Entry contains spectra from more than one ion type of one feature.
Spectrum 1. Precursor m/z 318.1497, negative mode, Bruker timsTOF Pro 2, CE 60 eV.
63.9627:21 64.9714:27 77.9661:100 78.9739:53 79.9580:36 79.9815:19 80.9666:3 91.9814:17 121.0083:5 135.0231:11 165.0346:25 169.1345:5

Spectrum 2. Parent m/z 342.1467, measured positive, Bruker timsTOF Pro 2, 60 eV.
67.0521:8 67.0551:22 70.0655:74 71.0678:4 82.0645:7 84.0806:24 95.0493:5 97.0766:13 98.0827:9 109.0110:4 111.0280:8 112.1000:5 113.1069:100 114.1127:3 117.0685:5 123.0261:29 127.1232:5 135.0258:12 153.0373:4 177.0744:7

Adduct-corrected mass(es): 319.1570 from 318.1497 as [M-H]-, 319.1575 from 342.1467 as [M+Na]+.
Which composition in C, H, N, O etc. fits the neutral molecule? C13H25N3O4S
Annotate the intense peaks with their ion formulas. from the [M+Na]+ precursor, 113.1069 C6H13N2+; 97.0766 C5H9N2+; 84.0806 C5H10N+; 70.0655 C4H8N+; 67.0551 C5H7+
Assigned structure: O=C(CC1CCCC1)NCCNS(=O)(=O)N1CCOCC1
